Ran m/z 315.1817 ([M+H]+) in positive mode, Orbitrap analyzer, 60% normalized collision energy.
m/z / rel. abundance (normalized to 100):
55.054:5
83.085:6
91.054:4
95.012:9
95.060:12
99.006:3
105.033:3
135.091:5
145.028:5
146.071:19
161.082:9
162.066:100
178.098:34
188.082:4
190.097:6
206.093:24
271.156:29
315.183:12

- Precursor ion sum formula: C17H23N4O2+
- Which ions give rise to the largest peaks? 271.156 C15H19N4O+, 188.082 C10H10N3O+, 161.082 C8H9N4+, 146.071 C8H8N3+, 135.091 C8H11N2+, 95.060 C5H7N2+, 83.085 C6H11+, 55.054 C4H7+
- Chemical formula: C17H22N4O2
- Can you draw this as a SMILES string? c1cc(-c2noc(C3CCCCC3)n2)cc(N2CCOCC2)n1
- What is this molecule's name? 4-[4-(5-CYCLOHEXYL-1,2,4-OXADIAZOL-3-YL)PYRIDIN-2-YL]MORPHOLINE
